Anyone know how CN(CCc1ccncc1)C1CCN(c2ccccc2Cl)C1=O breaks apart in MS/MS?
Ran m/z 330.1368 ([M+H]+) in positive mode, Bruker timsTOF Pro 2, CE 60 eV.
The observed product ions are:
(70.0666, 3) = C4H8N+ / (72.0824, 17) = C4H10N+ / (106.0660, 10) = C7H8N+ / (111.0008, 41) = C6H4Cl+ / (117.0581, 3) = C8H7N+ / (125.0163, 3) = C7H6Cl+ / (130.0662, 46) = C9H8N+ / (138.0112, 100) = C7H5ClN+ / (140.0269, 12) = C7H7ClN+ / (159.0681, 3) / (164.0272, 3) = C9H7ClN+ / (166.0426, 11) = C9H9ClN+ / (194.0377, 9) = C10H9ClNO+ / (209.0847, 3) = C11H14ClN2+.
